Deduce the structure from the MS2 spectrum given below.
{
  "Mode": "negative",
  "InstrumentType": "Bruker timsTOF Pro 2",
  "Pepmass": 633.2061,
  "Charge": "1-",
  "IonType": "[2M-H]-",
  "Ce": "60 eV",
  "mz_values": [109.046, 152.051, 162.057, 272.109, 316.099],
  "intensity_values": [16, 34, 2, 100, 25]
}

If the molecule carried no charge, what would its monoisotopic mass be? 317.1063. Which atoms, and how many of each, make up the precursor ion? C34H31F2N2O8-. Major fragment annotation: 316.099 C17H15FNO4-, 272.109 C16H15FNO2-, 152.051 C8H7FNO-. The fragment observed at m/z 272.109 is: C16H15FNO2-. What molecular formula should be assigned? C17H16FNO4. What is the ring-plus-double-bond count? 10. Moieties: carboxylic acid; amide; methoxy; benzene ring; aryl fluoride. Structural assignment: COCc1cc(NC(=O)c2cc(F)ccc2C)cc(C(=O)O)c1.
